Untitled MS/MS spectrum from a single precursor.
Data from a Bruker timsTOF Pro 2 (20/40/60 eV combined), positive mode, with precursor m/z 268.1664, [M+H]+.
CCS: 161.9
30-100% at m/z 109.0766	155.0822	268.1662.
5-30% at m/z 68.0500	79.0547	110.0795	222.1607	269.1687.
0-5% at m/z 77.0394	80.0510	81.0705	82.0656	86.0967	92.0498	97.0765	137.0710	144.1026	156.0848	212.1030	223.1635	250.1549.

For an [M+H]+ ion, the uncharged species has mass 268.1664 - 1.0073 = 267.1591 Da.
Entry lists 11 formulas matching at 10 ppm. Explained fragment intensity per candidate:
C13H21N3O3 +3.1 ppm, 87%
C11H18FN7 -6.2 ppm, 69%
C7H22N7O2P +7.0 ppm, 25%
C13H21F4N -7.1 ppm, 20%
Peak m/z 250.1549 is consistent with C13H20N3O2+, a subformula of C13H21N3O3 but not of C11H18FN7.
Result: C13H21N3O3 explains the most MS/MS signal at +3.1 ppm, RDBE 5.
Given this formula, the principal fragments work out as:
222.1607 C12H20N3O+, loss of formic acid (or H2O + CO) (CH2O2)
109.0766 C6H9N2+, loss of C7H13NO3
86.0967 C5H12N+, loss of C8H10N2O3
82.0656 C5H8N+, loss of C8H14N2O3
80.0510 C5H6N+, loss of C8H16N2O3
68.0500 C4H6N+, loss of C9H16N2O3
Product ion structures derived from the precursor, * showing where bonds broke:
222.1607 *CN(CC(C)C)C(=O)Cn1nc(C)cc1C
109.0766 *Cn1nc(C)cc1C
86.0967 *CN(*)CC(C)C
82.0656 *CN(*)CC(C)C
Result: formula C13H21N3O3, SMILES Cc1cc(C)n(CC(=O)N(CC(=O)O)CC(C)C)n1
